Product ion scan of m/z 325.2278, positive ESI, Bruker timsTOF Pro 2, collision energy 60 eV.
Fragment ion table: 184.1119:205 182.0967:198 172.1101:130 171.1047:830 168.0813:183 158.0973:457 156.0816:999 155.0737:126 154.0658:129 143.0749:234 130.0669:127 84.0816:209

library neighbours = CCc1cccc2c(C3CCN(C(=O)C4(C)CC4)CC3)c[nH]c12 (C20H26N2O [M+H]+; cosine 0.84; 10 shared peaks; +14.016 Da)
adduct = [M+H]+
formula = C21H28N2O
smiles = CCc1cccc2c(C3CCN(C(=O)CC4CCC4)CC3)c[nH]c12
